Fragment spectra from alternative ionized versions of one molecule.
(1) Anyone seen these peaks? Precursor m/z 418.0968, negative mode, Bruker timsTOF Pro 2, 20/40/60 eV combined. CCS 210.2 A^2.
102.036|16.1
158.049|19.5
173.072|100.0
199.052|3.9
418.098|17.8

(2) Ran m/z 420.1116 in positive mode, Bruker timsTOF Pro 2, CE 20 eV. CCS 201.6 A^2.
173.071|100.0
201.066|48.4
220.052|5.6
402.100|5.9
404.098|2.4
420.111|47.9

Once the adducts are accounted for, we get 419.1041 from 418.0968 as [M-H]-; 419.1043 from 420.1116 as [M+H]+.
Question: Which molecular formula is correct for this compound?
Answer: C23H18ClN3O3
Question: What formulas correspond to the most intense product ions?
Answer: from the [M+H]+ precursor, 402.100 C23H17ClN3O2+, 220.052 C12H11ClNO+, 201.066 C11H9N2O2+, 173.071 C10H9N2O+
Question: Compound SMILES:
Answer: Cn1nc(CC(=O)Nc2ccc(Oc3ccccc3Cl)cc2)c2ccccc2c1=O
